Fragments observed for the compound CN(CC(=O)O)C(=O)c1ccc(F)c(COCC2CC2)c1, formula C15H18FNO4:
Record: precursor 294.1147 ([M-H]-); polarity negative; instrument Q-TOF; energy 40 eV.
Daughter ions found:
69.035 79 [C4H5O-]
101.040 146
107.031 166 [C7H4F-]
109.046 31 [C7H6F-]
121.046 677 [C8H6F-]
134.042 123 [C8H5FN-]
158.059 44
163.044 1000 [C9H6FNO-]
178.068 342 [C10H9FNO-]
179.087 171 [C11H12FO-]
CCS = 166.4
